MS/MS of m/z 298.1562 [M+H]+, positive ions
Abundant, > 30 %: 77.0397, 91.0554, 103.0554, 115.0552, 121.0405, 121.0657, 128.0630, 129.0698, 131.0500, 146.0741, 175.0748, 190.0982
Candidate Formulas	C15H24NO3P (-1.5 ppm), C16H24ClNO2 (-2.1 ppm), C17H19N3O2 (+4.0 ppm), C9H24ClN7S (-4.4 ppm), C9H23N5O4S (+6.2 ppm); 22 CHNOPSFCl formulas within 10 ppm
Formula	C17H19N3O2
Fragments	190.0982 C10H12N3O+, 146.0741 C8H8N3+, 131.0500 C9H7O+, 128.0630 C10H8+, 121.0657 C8H9O+, 121.0405 C6H5N2O+, 103.0554 C8H7+, 91.0554 C7H7+
Groups	amide, methoxy, benzene ring, pyridine, pyrrolidine
Smiles	COc1ccc(C2CCCN2c2cc(C(N)=O)ccn2)cc1
Instrument	Bruker timsTOF Pro 2
Collision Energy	60 eV
